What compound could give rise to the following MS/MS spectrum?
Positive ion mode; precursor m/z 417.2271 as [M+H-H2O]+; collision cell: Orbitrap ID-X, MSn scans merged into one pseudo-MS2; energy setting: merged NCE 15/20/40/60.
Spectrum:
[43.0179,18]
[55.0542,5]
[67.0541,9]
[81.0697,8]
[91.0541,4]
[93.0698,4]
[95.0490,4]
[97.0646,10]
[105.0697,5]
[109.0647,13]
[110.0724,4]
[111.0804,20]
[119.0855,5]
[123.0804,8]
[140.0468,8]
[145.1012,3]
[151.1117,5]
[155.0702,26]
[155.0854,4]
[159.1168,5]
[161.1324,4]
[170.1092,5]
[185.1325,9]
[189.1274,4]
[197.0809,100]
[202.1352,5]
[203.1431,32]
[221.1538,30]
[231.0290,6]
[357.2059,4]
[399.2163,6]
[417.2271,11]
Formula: C24H34O7
Np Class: Polyketides / Linear polyketides / Open-chain polyketides
Name: Verrucosidinol
Smiles: COc1c(C)c(C(C)(O)C(O)C(C)=CC(C)=CC2(C)OC(C)C3(C)OC23)oc(=O)c1C
Reported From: Penicillium aurantiogriseum
